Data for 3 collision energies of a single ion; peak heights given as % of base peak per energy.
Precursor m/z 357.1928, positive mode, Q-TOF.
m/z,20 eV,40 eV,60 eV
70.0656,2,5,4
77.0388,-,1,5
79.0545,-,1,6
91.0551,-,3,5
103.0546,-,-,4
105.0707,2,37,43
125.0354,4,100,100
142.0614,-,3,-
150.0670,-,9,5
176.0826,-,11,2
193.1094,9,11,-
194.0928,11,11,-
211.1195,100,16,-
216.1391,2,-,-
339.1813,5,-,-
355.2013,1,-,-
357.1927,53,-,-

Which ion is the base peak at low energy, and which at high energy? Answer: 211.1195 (C9H15N4O2+) and 125.0354 (C5H5N2O2+), respectively.
1. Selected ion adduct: [M+H]+
2. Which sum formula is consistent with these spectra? C19H24N4O3
3. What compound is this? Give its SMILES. CC(CC(=O)NC1CC(NC(=O)c2cc(O)n(C)n2)C1)c1ccccc1
